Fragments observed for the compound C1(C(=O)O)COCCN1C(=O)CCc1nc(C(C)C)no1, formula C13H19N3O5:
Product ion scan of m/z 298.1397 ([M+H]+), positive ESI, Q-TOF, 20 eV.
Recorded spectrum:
BIG PEAKS, >30%: 125.035 [C5H5N2O2+],167.082 [C8H11N2O2+],298.140 [C13H20N3O5+]
MID-SIZE PEAKS, 5-30%: 86.060 [C4H8NO+],132.066 [C5H10NO3+],214.072,252.133 [C12H18N3O3+]
SMALL PEAKS, <5%: 100.041 [C4H6NO2+],222.079,280.130 [C13H18N3O4+]
